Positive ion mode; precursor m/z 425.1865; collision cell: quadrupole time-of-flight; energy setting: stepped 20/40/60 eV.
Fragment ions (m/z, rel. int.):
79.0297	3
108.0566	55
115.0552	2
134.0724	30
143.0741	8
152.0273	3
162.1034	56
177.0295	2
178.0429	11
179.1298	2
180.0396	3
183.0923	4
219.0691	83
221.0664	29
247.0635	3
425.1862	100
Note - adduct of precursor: [M+H]+
What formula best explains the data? C22H25ClN6O
Which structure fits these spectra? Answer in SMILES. c1cc(Cl)ccc1-n1nc(C)c(CC(=O)NC2CCN(c3ncccn3)CC2)c1C
Identified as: 2-[1-(4-chlorophenyl)-3,5-dimethyl-1H-pyrazol-4-yl]-N-[1-(pyrimidin-2-yl)piperidin-4-yl]acetamide
